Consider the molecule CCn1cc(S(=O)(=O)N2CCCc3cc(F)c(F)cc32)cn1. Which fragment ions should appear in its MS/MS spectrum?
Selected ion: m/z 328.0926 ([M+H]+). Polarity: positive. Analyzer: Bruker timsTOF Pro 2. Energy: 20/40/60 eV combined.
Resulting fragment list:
over 30%: 96.0686; 168.0626; 169.0703; 328.0935
5 to 30%: 81.0451; 153.0389; 161.0385
up to 5%: 154.0466
Ion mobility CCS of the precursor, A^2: 172.5
